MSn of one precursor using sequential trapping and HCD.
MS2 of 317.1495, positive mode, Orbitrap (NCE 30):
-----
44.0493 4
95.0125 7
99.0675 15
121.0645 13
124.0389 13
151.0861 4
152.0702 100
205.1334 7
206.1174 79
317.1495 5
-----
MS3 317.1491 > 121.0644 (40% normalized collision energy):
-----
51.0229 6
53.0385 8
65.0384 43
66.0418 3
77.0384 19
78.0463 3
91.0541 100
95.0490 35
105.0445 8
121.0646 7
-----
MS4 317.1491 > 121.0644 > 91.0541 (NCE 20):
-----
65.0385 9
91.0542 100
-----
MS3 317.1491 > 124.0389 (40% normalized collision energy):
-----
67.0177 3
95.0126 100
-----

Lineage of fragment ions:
C17H21N2O4+ -(C9H12N2O3)-> C8H9O+ -(CH2O)-> C7H7+
C17H21N2O4+ -(C11H15NO2)-> C6H6NO2+
Which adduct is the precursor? [M+H]+. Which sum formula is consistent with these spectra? C17H20N2O4. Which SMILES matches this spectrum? Cc1ccccc1OCC(=O)NCCCNC(=O)c1ccco1.
